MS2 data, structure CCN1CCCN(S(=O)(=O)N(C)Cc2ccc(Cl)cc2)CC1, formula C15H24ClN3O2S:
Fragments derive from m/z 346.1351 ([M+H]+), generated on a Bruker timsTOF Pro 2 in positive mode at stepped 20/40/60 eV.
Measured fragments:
(191.086, 1.00) (84.081, 0.11) (127.124, 0.10) (271.086, 0.06) (70.066, 0.05) (125.016, 0.04) (126.116, 0.04) (346.135, 0.03)
CCS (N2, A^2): 175.9
